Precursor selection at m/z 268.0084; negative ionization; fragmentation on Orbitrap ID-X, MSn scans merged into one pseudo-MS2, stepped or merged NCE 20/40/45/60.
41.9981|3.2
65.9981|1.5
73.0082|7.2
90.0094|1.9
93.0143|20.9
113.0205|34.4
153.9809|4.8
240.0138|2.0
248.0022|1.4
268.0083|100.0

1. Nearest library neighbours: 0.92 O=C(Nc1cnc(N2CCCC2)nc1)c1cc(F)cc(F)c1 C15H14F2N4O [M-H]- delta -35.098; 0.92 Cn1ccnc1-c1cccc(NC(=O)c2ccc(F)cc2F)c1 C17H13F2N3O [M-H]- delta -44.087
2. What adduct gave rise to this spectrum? [M-H]-
3. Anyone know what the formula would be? C11H6ClF2N3O
4. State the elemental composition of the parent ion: C11H5ClF2N3O-
5. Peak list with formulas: 153.9809 C5HClN3O-, 113.0205 C6H3F2-, 93.0143 C6H2F-, 73.0082 C6H-, 41.9981 CNO-
6. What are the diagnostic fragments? 41.9981 = cyanate
7. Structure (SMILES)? O=C(Nc1cnc(Cl)nc1)c1ccc(F)c(F)c1
